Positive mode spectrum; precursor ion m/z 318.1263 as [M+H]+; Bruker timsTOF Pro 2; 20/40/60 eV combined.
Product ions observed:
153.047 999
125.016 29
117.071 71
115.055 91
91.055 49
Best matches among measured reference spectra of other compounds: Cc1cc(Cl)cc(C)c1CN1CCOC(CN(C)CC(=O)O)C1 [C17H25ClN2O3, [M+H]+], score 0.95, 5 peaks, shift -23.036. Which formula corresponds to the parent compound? C18H20ClNO2. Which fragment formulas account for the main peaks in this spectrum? 153.047 C9H10Cl+; 117.071 C9H9+; 115.055 C9H7+; 91.055 C7H7+. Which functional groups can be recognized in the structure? carboxylic acid; secondary amine; benzene ring; aryl chloride. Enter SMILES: Cc1cc(Cl)cc(C)c1CNC(Cc1ccccc1)C(=O)O.
